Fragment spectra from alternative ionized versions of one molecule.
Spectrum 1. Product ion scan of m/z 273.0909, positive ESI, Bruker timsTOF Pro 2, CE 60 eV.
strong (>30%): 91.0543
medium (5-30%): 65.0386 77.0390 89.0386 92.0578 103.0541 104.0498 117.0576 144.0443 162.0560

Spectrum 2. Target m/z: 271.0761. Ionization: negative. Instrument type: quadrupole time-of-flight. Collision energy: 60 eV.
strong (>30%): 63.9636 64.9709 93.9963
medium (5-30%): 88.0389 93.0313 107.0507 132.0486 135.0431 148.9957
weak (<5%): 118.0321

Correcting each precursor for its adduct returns 272.0836 from 273.0909 as [M+H]+; 272.0834 from 271.0761 as [M-H]-.
Molecular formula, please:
C11H16N2O4S
Major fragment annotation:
from the [M-H]- precursor, 148.9957 C7H3NOS-, 93.9963 CH4NO2S-, 88.0389 C3H6NO2-, 64.9709 HO2S-, 63.9636 O2S-
In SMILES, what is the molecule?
CNS(=O)(=O)c1cccc(CNC(=O)COC)c1
